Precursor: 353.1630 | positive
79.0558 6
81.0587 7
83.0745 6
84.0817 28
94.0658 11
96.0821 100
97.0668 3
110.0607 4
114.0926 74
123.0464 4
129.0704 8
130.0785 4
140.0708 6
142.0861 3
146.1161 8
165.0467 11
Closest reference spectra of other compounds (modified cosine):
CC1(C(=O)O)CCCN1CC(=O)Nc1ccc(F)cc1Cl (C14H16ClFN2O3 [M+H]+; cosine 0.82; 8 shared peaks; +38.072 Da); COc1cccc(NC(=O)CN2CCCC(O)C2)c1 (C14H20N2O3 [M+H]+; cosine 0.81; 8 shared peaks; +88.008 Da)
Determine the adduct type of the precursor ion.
[M+H]+
If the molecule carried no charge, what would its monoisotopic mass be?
352.1554
Candidate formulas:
C18H25ClN2O3 (+1.0 ppm), C14H29N2O4PS (-8.1 ppm), C14H26F5O2P (-9.5 ppm), C15H26ClF5O (-10.0 ppm); 59 CHNOPSFCl formulas within 10 ppm
Chemical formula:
C18H25ClN2O3
Do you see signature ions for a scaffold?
84.0817 = tetrahydropyridinium (piperidine type)
Which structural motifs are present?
alcohol, methoxy, urea, benzene ring, piperidine, aryl chloride
Structure, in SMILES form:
COC1(CO)CCCN(C(=O)NC2CC(c3cccc(Cl)c3)C2)C1
Compound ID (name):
3-(hydroxymethyl)-3-methoxy-N-[(1r,3r)-3-(3-chlorophenyl)cyclobutyl]piperidine-1-carboxamide
Which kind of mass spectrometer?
Bruker timsTOF Pro 2
Energy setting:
40 eV
CCS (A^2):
191.5
